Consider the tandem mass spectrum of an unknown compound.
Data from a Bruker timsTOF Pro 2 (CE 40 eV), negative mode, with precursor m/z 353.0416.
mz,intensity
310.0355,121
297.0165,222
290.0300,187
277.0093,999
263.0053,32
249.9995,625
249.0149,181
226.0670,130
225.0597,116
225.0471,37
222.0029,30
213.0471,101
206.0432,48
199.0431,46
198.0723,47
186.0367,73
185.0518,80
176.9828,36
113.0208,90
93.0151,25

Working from [M-H]-: M = 353.0416 + 1.0073 = 354.0489 Da.
Taking C15H12F2N2O4S from the 153 candidates at 10 ppm (+0.8 ppm error, RDBE 10).
Explaining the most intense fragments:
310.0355 C14H10F2NO3S-, loss of isocyanic acid (CHNO)
297.0165 C12H7F2N2O3S-, loss of C3H4O
277.0093 C12H6FN2O3S-, loss of C3H5FO
176.9828 C6H3F2O2S-, loss of C9H8N2O2
113.0208 C6H3F2-, loss of C9H8N2O4S
Observed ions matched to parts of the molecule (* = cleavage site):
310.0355 *c1cc(NS(=O)(=O)c2ccc(F)cc2F)ccc1OC(*)C
297.0165 *Nc1cc(NS(=O)(=O)c2ccc(F)cc2F)ccc1O*
176.9828 *S(=O)(=O)c1ccc(F)cc1F
113.0208 *c1ccc(F)cc1F
Verdict: 2,4-difluoro-N-(2-methyl-3-oxo-3,4-dihydro-2H-1,4-benzoxazin-6-yl)benzene-1-sulfonamide, formula C15H12F2N2O4S, SMILES S(=O)(=O)(Nc1ccc2c(c1)NC(=O)C(C)O2)c1ccc(F)cc1F.
